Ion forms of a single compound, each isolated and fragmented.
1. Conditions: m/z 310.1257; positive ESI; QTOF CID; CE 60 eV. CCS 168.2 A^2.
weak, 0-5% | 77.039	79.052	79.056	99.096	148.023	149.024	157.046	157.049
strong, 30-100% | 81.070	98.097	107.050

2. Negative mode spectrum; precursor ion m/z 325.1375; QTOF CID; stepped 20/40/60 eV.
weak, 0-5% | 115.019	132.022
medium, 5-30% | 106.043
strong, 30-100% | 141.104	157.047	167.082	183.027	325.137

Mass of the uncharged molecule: 326.1450 from 310.1257 as [M+H-NH3]+, 326.1448 from 325.1375 as [M-H]-.
Formula: C16H20F2N2O3
Fragments: from the [M-H]- precursor, 183.027 C9H5F2O2-, 167.082 C8H11N2O2-, 157.047 C8H7F2O-, 141.104 C7H13N2O-, 106.043 C7H6O-
Smiles: NC(=O)C1(NC(=O)Cc2ccc(OC(F)F)cc2)CCCCC1
Name: 1-{2-[4-(difluoromethoxy)phenyl]acetamido}cyclohexane-1-carboxamide
